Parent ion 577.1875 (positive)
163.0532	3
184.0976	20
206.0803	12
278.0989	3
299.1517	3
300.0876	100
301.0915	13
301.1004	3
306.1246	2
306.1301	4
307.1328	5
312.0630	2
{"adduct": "[2M+Na]+", "formula": "C11H19NO5S", "precursor_ion": "C22H38N2NaO10S2+", "name": "2-{[1-(ethanesulfonyl)propan-2-yl](methyl)carbamoyl}cyclopropane-1-carboxylic acid", "smiles": "CCS(=O)(=O)CC(C)N(C)C(=O)C1CC1C(=O)O", "instrument": "Bruker timsTOF Pro 2", "collision_energy": "stepped 20/40/60 eV", "ccs": "225.1"}
